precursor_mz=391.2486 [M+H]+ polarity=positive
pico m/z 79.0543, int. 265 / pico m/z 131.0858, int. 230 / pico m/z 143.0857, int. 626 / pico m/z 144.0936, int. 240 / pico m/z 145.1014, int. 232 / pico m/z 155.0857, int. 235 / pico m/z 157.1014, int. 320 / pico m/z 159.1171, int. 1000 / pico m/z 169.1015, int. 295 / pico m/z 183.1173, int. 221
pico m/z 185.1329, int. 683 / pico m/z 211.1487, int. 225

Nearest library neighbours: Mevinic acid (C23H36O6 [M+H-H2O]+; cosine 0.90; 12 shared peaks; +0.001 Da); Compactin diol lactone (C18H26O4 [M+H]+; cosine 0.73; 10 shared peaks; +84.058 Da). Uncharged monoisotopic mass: 390.2406. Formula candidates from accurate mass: C23H34O5 (+1.8 ppm), C21H31FN4O2 (-4.6 ppm), C12H33F2N8O2P (-4.8 ppm); 19 CHNOPSFCl formulas within 5 ppm. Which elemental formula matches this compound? C23H34O5. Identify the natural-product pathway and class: Polyketides / Cyclic polyketides / Monacolins and Monacolin derivatives. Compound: Mevastatin. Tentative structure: O=C1CC(O)CC(CCC2C(C)C=CC3=CCCC(OC(=O)C(C)CC)C32)O1. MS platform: Orbitrap ID-X. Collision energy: NCE 60%.
